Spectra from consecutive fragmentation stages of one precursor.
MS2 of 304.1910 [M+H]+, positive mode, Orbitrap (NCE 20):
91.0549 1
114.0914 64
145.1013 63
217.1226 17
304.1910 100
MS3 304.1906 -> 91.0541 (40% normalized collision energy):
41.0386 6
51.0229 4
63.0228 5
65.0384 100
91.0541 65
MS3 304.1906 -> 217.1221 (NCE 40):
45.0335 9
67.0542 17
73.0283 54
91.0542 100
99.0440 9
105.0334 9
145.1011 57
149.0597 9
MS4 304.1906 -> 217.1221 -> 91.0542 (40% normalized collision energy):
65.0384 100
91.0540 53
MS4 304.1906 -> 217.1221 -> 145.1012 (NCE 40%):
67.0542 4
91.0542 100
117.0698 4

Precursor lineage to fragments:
C18H26NO3+ -(C11H19NO3)-> C7H7+
C18H26NO3+ -(C4H9NO)-> C14H17O2+ -(C7H10O2)-> C7H7+
C18H26NO3+ -(C4H9NO)-> C14H17O2+ -(C3H4O2)-> C11H13+
FORMULA	C18H25NO3
SMILES	O=C(OCCN1CCOCC1)C1(c2ccccc2)CCCC1
